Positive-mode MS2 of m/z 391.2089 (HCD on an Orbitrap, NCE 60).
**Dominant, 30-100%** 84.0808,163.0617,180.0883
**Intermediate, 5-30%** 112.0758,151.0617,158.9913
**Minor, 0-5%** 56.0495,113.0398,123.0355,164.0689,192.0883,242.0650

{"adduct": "[M+H]+", "formula": "C18H26N6O4", "smiles": "COc1ccc2nnc(CNC(=O)C3CCCN(C(=O)OC(C)(C)C)C3)n2n1"}
